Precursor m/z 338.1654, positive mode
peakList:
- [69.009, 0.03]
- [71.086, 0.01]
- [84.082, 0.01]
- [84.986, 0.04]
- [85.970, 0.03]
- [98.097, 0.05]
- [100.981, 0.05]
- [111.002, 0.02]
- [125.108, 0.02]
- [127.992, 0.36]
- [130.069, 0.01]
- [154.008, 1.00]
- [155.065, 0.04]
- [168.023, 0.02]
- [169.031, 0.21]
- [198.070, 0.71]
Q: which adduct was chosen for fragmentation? [M+H]+. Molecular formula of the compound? C15H23N5O2S. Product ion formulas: 198.070 C8H12N3OS+; 155.065 C7H11N2S+; 154.008 C5H4N3OS+; 127.992 C3H2N3OS+; 98.097 C6H12N+. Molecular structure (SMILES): CCC(CC)c1nnc(NC(=O)N2CC(=O)N(CC3CC3)C2)s1. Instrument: Bruker timsTOF Pro 2. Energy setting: 60 eV. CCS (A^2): 190.1.
